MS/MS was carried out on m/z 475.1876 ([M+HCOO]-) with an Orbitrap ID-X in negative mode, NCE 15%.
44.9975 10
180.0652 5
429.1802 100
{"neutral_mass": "430.1893", "candidate_formulas": "C26H26N2O4 (+0.3 ppm), C16H35N2O7PS (-2.0 ppm), C25H29F2O2P (+4.8 ppm); 78 CHNOPSFCl formulas within 5 ppm", "formula": "C26H26N2O4", "neutral_losses": "CH2O2 (formic acid from the adduct) to 429.1802", "smiles": "COc1ccc(OCC(=O)NCC(c2ccc(OC)cc2)c2c[nH]c3ccccc23)cc1"}
